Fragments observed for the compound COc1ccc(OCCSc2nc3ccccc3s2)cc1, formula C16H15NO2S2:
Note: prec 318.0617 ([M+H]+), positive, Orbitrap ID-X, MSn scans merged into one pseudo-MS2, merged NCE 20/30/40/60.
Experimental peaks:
M/Z,Abundance,ion
194.0092,100,C9H8NS2+
165.9779,36,C7H4NS2+
318.0618,13,C16H16NO2S2+
108.0027,12,
122.0058,9,
136.0214,8,C7H6NS+
58.9949,6,C2H3S+
91.0541,4,C7H7+
130.0399,4,
167.9936,4,C7H6NS2+
95.0490,3,C6H7O+
109.0105,2,
